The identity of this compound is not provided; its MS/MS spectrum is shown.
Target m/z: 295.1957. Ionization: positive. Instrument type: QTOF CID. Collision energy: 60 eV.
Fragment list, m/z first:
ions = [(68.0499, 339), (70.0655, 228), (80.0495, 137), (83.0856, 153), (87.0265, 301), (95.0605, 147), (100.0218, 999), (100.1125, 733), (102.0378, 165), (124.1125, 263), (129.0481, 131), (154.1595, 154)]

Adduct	[M+H]+
Formula	C15H26N4S
Smiles	CC1CCCN(C(C)(C)CNc2nc(C3CC3)ns2)C1
